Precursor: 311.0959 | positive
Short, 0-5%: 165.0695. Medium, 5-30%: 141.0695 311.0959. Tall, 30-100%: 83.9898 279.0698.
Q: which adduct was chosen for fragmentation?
[M+H]+
What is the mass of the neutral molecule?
310.0888
Which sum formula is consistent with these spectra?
C16H14N4OS
Any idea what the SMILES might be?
c1cc(Cc2nn3c(COC)nnc3s2)c2ccccc2c1
MS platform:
Orbitrap ID-X
Collision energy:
NCE 30
